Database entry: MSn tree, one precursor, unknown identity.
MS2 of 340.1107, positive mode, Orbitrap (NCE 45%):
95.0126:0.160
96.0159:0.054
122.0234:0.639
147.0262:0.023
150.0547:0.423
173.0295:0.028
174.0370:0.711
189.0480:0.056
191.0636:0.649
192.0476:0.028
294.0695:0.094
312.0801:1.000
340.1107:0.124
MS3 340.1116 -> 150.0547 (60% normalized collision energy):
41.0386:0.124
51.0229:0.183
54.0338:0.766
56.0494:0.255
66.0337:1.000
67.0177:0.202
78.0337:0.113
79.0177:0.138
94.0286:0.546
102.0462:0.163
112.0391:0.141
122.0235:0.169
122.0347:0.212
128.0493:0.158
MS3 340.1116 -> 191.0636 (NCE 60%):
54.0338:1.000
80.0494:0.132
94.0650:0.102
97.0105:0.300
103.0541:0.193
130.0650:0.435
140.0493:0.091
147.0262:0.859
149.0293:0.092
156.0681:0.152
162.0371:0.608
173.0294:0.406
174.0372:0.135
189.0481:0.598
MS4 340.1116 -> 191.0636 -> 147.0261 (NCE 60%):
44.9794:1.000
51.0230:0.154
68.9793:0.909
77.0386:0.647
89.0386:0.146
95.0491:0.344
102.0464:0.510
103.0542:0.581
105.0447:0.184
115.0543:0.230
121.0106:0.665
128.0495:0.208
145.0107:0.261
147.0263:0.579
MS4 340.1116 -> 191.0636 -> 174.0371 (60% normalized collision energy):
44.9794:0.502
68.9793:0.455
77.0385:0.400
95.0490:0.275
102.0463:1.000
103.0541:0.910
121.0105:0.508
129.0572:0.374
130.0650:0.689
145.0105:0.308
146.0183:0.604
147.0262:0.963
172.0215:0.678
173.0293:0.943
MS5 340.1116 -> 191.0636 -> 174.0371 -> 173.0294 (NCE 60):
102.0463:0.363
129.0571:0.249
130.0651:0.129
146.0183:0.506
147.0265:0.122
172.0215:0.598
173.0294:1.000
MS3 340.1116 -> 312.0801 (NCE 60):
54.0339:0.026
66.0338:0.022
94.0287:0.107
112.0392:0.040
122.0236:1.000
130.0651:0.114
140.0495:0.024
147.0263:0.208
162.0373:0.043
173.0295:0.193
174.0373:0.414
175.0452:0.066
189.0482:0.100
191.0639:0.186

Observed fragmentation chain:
C18H18N3O2S+ -(C10H10N2S)-> C8H8NO2+
C18H18N3O2S+ -(C8H7NO2)-> C10H11N2S+ -(CH4N2)-> C9H7S+
C18H18N3O2S+ -(C8H7NO2)-> C10H11N2S+ -(H3N)-> C10H8NS+ -(H)-> C10H7NS+
C18H18N3O2S+ -(C2H4)-> C16H14N3O2S+
Question: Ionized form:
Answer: [M+H]+
Question: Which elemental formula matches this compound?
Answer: C18H17N3O2S
Question: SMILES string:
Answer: CCOc1ccc(C(=O)NCc2cncc(-c3cccs3)c2)cn1
